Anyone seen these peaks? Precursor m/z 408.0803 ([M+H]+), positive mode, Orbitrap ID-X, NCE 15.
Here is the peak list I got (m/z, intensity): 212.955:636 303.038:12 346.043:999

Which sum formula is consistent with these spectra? C19H22BrNO4
Annotated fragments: 346.043 C17H17BrNO2+; 212.955 C8H6BrO2+
Annotated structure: COc1ccc(Br)c(C(=O)NCC(OCCO)c2ccc(C)cc2)c1
